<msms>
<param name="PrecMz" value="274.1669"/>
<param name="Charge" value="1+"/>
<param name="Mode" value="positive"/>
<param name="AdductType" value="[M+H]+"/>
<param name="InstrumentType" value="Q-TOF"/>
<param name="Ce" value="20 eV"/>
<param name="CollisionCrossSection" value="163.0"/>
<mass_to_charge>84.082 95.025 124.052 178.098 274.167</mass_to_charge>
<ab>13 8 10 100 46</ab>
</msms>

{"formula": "C14H19N5O", "smiles": "CCc1nccn1C1CCCN(C(=O)c2cc[nH]n2)C1"}
